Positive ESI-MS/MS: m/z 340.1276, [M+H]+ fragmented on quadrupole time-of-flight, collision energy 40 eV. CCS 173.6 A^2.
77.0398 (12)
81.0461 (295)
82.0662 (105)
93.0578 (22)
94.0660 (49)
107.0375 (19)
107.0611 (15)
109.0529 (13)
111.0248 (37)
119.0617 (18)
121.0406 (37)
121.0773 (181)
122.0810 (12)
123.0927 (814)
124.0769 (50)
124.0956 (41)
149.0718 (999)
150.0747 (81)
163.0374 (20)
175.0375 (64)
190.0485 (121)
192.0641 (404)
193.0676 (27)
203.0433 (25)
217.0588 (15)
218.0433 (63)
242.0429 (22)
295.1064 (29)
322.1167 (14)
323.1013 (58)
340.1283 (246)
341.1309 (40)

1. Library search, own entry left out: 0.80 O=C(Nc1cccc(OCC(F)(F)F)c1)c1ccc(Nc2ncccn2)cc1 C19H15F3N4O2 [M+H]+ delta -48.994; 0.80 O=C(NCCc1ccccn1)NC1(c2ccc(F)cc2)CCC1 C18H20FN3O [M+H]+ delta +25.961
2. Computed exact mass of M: 339.1195
3. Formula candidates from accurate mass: C12H18N7O3P (-1.6 ppm), C16H16F3N3O2 (+2.5 ppm), C15H22N3O2PS (+9.7 ppm); 64 CHNOPSFCl formulas within 10 ppm
4. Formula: C16H16F3N3O2
5. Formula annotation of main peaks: 218.0433 C9H7F3NO2+; 192.0641 C8H9F3NO+; 190.0485 C8H7F3NO+; 175.0375 C8H6F3O+; 82.0662 C5H8N+
6. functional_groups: amide; benzene ring; pyrazole; trifluoromethyl
7. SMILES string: FC(F)(F)COc1cccc(NC(=O)c2cnn3c2CCCC3)c1
